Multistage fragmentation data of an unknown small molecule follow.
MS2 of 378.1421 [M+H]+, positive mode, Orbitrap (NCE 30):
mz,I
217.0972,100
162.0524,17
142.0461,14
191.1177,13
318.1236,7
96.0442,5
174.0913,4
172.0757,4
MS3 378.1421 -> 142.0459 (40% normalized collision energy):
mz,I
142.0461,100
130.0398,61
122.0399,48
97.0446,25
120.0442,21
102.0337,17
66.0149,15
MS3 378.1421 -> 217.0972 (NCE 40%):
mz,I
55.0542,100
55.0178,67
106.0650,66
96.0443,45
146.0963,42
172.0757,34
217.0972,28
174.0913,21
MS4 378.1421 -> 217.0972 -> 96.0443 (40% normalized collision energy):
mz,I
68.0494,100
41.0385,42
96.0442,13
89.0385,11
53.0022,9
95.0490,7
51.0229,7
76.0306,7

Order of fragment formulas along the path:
C19H19F3N3O2+ -(C12H13FN2O2)-> C7H6F2N+
C19H19F3N3O2+ -(C7H6F3N)-> C12H13N2O2+ -(C7H7NO)-> C5H6NO+
{"formula": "C19H18F3N3O2", "smiles": "O=C(NCC1CC(=O)N(c2ccccc2)C1)Nc1ccccc1C(F)(F)F"}
